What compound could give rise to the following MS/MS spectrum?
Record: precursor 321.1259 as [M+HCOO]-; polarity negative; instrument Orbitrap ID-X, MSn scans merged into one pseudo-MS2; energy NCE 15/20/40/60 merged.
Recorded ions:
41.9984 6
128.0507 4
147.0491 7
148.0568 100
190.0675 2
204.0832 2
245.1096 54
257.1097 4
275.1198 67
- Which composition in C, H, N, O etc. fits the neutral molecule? C15H17FN2O2
- Can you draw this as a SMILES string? c12cc(C(=O)NC3(CCO)CC3)[nH]c1cc(F)cc2C
